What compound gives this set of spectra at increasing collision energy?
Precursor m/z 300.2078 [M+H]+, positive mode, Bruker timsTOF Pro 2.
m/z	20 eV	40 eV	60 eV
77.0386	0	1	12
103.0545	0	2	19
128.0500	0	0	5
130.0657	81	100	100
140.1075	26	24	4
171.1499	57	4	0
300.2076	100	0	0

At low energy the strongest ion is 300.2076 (C18H26N3O+), but at high energy 130.0657 (C9H8N+) outgrows it.
{"formula": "C18H25N3O", "smiles": "c1cccc2cc(CN(C)C(=O)C3CCN(C)C(C)C3)[nH]c12", "name": "rac-(2R,4R)-N-[(1H-indol-2-yl)methyl]-N,1,2-trimethylpiperidine-4-carboxamide"}
